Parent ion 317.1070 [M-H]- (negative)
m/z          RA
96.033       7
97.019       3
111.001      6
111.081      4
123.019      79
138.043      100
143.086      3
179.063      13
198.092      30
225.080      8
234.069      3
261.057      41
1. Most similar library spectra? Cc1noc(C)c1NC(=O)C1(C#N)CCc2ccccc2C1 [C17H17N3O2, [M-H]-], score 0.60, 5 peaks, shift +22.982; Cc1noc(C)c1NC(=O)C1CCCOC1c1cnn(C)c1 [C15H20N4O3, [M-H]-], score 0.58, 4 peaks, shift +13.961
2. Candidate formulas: C17H19ClN2O2 (+2.4 ppm), C8H23N4O5PS (+5.0 ppm), C11H20F2O8 (+5.2 ppm); 59 CHNOPSFCl formulas within 10 ppm
3. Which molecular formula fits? C17H19ClN2O2
4. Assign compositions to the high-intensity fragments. 261.057 C14H12ClNO2-; 138.043 C6H6N2O2-; 123.019 C5H3N2O2-
5. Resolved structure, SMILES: Cc1noc(C)c1NC(=O)C1(c2cccc(Cl)c2)CCCC1
6. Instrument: Bruker timsTOF Pro 2
7. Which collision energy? 40 eV
8. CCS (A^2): 175.1
